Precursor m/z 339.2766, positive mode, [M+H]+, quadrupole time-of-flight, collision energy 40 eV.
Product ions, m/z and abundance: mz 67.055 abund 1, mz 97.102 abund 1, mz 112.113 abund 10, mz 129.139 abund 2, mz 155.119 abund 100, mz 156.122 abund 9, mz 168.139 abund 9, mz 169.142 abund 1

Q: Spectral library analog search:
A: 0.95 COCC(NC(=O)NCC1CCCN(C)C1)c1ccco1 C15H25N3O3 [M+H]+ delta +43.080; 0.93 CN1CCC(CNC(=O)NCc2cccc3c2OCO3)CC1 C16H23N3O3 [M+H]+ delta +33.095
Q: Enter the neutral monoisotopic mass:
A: 338.2682
Q: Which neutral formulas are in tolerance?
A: C11H34N10S (+1.4 ppm), C18H34N4O2 (+3.4 ppm), C13H35ClN8 (+5.9 ppm); 7 CHNOPSFCl formulas within 10 ppm
Q: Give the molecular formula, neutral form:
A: C18H34N4O2
Q: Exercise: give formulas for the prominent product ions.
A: 168.139 C10H18NO+, 155.119 C8H15N2O+, 112.113 C7H14N+
Q: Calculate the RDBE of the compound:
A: 4
Q: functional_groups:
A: amide; tertiary amine; urea
Q: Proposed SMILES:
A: CN(C)C1CCC(NC(=O)NCCNC(=O)CC2CCCCC2)C1
